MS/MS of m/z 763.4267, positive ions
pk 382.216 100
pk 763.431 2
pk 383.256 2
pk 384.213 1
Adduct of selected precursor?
[2M+H]+
Which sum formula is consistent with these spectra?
C19H31N3O3S
Instrument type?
Bruker timsTOF Pro 2
Energy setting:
20 eV
Collision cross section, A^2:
282.7
